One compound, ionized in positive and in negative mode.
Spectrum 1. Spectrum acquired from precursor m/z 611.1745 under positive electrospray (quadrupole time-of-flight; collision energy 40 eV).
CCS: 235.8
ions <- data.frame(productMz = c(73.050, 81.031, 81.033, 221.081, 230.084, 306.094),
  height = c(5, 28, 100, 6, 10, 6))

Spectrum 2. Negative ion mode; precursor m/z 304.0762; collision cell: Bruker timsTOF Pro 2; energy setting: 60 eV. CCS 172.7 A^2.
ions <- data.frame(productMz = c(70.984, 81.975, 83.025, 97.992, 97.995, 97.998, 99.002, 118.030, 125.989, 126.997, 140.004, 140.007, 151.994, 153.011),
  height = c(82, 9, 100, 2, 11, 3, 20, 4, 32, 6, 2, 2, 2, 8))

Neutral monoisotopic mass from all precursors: 305.0836 from 611.1745 as [2M+H]+, 305.0835 from 304.0762 as [M-H]-.
Neutral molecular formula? C14H15N3O3S. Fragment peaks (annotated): from the [M-H]- precursor, 153.011 C6H5N2OS-; 125.989 C4H2N2OS-; 99.002 C3H3N2S-; 97.995 C3H2N2S-; 81.975 C3NS-. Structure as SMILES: CC(=O)Nc1nc(C(=O)N(Cc2ccco2)C2CC2)cs1.
